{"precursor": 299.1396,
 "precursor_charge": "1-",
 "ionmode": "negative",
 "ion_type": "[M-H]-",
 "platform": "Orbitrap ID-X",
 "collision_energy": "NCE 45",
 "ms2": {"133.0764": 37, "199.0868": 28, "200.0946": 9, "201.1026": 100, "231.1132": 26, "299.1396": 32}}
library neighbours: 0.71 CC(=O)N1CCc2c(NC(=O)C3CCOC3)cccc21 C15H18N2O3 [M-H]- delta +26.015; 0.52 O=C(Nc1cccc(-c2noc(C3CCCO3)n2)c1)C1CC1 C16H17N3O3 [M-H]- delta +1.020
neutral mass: 300.1474
candidate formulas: C11H21N6O2P (+1.7 ppm), C17H20N2O3 (-1.7 ppm), C8H22FN6O3P (-2.1 ppm), C10H17FN8O2 (+3.4 ppm), C10H25FN4OS2 (+5.0 ppm); 17 CHNOPSFCl formulas within 5 ppm
formula: C17H20N2O3
precursor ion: C17H19N2O3-
fragments: 231.1132 C13H15N2O2-; 201.1026 C12H13N2O-; 200.0946 C12H12N2O-; 199.0868 C12H11N2O-; 133.0764 C8H9N2-
smiles: O=C(Nc1ccc2c(c1)N(C(=O)C1CCCO1)CC2)C1CC1
